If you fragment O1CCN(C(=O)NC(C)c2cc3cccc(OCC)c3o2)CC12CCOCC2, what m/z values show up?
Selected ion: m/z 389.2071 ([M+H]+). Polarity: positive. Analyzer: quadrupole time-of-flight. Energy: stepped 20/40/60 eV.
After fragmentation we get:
97.0650[49] C6H9O+,
105.0702[142] C8H9+,
115.0545[47] C9H7+,
133.0652[111] C9H9O+,
156.0660[129] C7H10NO3+,
158.1180[53] C8H16NO2+,
161.0601[261] C10H9O2+,
184.0971[193] C9H14NO3+,
189.0915[999] C12H13O2+,
201.1233[65] C9H17N2O3+,
227.1394[421] C11H19N2O3+,
389.2073[111] C21H29N2O5+
